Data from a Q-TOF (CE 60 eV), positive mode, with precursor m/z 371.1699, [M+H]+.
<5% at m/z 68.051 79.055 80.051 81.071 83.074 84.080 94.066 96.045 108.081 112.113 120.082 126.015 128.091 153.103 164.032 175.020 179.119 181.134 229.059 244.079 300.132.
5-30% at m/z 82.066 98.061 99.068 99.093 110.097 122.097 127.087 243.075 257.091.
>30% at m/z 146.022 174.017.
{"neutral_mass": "370.1617", "precursor_ion": "C17H22F3N4O2+", "fragments": "243.075 C11H10F3N2O+, 174.017 C7H3F3NO+, 146.022 C6H3F3N+, 127.087 C6H11N2O+, 110.097 C7H12N+", "formula": "C17H21F3N4O2", "rdbe": "8", "groups": "amide, lactam, tertiary amine, pyridine, piperidine, trifluoromethyl", "smiles": "CN1CCC(N2CCC(NC(=O)c3cncc(C(F)(F)F)c3)CC2)C1=O"}
